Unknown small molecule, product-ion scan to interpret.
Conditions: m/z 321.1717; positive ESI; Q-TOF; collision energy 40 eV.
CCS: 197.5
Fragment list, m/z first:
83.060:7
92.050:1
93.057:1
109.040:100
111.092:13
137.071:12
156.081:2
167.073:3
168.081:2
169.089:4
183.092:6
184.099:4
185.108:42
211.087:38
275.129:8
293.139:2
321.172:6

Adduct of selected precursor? [M+H]+
Neutral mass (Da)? 320.1637
Can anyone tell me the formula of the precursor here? C19H21N4O+
Base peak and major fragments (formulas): 275.129 C17H15N4+, 211.087 C13H11N2O+, 185.108 C12H13N2+, 183.092 C12H11N2+, 137.071 C7H9N2O+, 111.092 C6H11N2+, 109.040 C5H5N2O+, 83.060 C4H7N2+
Any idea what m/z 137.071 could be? C7H9N2O+
Proposed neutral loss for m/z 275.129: C2H6O
Which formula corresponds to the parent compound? C19H20N4O
Substructures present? amide; benzene ring; pyridine; pyrazole
Proposed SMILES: CCn1nc(C)cc1C(=O)Nc1ccc(Cc2ccncc2)cc1
Compound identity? 1-ethyl-3-methyl-N-{4-[(pyridin-4-yl)methyl]phenyl}-1H-pyrazole-5-carboxamide
